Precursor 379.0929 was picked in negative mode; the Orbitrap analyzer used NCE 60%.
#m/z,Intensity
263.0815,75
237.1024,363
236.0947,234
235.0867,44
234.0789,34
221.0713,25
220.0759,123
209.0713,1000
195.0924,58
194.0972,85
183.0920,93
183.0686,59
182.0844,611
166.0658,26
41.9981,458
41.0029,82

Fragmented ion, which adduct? [M-H]-. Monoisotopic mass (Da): 380.1008. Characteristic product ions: 41.9981 = cyanate. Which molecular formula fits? C20H16N2O6. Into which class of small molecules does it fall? Benzene and substituted derivatives / Biphenyls and derivatives. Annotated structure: O=C(O)C=CC(=O)Nc1ccc(-c2ccc(NC(=O)C=CC(=O)O)cc2)cc1.
